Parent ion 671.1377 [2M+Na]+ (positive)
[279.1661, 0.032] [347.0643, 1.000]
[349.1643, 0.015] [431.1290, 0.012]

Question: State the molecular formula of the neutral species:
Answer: C12H15F3N2O3S
Question: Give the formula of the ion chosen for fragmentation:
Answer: C24H30F6N4NaO6S2+
Question: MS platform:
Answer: Bruker timsTOF Pro 2
Question: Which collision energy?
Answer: stepped 20/40/60 eV
Question: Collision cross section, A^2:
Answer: 252.3
